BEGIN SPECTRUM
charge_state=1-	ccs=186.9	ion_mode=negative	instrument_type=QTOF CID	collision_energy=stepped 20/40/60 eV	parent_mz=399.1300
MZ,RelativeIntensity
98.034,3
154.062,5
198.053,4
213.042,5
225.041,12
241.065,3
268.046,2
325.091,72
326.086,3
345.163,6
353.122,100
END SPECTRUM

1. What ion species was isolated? [M+HCOO]-
2. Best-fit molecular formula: C16H17F3N4O2
3. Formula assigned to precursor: C17H18F3N4O4-
4. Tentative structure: Cn1cnn(CC(=O)NC2(c3cccc(C(F)(F)F)c3)CCC2)c1=O
5. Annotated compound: 2-(4-methyl-5-oxo-4,5-dihydro-1H-1,2,4-triazol-1-yl)-N-{1-[3-(trifluoromethyl)phenyl]cyclobutyl}acetamide
